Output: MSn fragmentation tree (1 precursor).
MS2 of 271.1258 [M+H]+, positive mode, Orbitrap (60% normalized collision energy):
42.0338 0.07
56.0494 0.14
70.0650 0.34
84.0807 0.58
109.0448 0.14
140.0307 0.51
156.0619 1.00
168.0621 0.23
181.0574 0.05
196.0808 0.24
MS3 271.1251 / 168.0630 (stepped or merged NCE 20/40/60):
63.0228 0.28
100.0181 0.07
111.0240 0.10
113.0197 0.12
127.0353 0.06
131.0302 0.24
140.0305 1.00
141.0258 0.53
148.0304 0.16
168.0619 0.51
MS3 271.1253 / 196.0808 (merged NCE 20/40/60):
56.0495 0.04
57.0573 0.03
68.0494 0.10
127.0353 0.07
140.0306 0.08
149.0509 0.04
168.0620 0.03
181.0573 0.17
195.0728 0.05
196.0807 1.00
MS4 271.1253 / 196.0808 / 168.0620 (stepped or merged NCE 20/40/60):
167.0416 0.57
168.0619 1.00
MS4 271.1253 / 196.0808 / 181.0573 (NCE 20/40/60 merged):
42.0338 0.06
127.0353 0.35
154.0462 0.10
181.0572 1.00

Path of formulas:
C13H17F2N2O2+, minus C4H9NO2 gives C9H8F2N+
C13H17F2N2O2+, minus C3H7O2 gives C10H10F2N2+, minus CH2N gives C9H8F2N+
C13H17F2N2O2+, minus C3H7O2 gives C10H10F2N2+, minus CH3 gives C9H7F2N2+
Question: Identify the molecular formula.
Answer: C13H16F2N2O2
Question: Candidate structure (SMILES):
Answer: CC(C(=O)O)N1CCN(c2cc(F)ccc2F)CC1
